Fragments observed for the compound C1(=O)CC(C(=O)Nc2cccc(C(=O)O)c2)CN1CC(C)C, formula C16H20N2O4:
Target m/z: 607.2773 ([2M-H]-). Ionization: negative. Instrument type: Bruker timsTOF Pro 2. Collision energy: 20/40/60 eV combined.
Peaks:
- Dominant (> 30 %): 303.136 [C16H19N2O4-]
- Intermediate (5–30 %): 259.145 [C15H19N2O2-]; 203.082 [C11H11N2O2-]; 174.056 [C10H8NO2-]
- Minor (≤ 5 %): 183.114 [C9H15N2O2-]; 166.087 [C9H12NO2-]; 154.087 [C8H12NO2-]; 92.050 [C6H6N-]
